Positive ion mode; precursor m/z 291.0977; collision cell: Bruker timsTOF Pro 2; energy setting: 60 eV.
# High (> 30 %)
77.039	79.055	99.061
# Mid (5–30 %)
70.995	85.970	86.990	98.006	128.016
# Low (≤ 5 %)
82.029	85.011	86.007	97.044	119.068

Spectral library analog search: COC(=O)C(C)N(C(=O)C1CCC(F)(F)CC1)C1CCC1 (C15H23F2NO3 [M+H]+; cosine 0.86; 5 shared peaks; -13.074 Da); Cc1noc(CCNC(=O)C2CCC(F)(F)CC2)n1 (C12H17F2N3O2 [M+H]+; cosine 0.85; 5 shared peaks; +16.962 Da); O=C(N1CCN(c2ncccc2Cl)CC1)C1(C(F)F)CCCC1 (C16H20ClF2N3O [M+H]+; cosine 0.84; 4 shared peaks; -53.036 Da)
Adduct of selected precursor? [M+H]+
Identify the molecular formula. C12H16F2N2O2S
Key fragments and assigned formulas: 128.016 C5H6NOS+; 119.068 C6H9F2+; 99.061 C6H8F+; 98.006 C4H4NS+; 97.044 C6H6F+; 79.055 C6H7+; 77.039 C6H5+
Which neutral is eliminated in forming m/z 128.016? C7H11F2NO
Substructure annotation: amide; alcohol; thiazole
Molecular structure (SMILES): O=C(NCc1nc(CO)cs1)C1CCC(F)(F)CC1
